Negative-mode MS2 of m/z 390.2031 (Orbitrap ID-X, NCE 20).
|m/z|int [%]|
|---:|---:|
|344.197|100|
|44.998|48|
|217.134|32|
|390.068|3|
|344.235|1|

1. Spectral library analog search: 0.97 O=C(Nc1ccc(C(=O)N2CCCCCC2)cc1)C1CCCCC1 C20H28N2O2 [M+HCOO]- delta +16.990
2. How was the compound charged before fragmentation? [M+HCOO]-
3. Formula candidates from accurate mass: C19H27N3O3 (-1.0 ppm), C15H31F3NO2P (+1.3 ppm), C11H29ClFN7O2 (-1.8 ppm), C12H24FN9O2 (+3.5 ppm); 15 CHNOPSFCl formulas within 5 ppm
4. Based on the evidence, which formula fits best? C19H27N3O3
5. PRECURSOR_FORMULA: C20H28N3O5-
6. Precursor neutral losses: CH2O2 (formic acid from the adduct) to 344.197
7. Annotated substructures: amide; urea; benzene ring
8. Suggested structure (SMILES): C1COC(CNC(=O)Nc2ccc3c(c2)N(C(=O)C(C)C)CCC3)C1
